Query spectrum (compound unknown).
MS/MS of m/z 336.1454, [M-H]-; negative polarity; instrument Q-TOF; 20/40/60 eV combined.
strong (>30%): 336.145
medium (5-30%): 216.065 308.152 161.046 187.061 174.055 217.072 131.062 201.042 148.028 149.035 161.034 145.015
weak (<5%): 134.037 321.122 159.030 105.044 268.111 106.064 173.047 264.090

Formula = C18H19N5O2
Smiles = Cc1ccc(N2CCCC(Nc3ncnc4onc(C)c34)C2=O)cc1
